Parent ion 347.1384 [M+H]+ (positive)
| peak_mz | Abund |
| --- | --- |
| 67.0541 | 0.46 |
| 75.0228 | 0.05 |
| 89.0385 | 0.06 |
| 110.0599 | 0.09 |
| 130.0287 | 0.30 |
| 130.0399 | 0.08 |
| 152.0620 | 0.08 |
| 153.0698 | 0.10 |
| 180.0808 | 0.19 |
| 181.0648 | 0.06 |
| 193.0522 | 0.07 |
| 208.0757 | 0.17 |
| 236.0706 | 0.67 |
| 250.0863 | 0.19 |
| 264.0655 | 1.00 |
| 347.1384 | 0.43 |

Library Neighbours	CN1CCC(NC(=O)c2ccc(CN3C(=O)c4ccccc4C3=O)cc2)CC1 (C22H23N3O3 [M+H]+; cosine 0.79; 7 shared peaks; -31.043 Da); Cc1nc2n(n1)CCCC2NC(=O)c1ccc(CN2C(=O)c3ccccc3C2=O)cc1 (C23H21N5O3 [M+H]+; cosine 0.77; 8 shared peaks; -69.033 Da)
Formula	C21H18N2O3
Rdbe	14
Smiles	c1c(N2C(=O)c3ccccc3C2=O)ccc(C(=O)N2CC=CCC2)c1C
Instrument	Orbitrap ID-X, MSn scans merged into one pseudo-MS2
Collision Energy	merged NCE 20/40/45/60
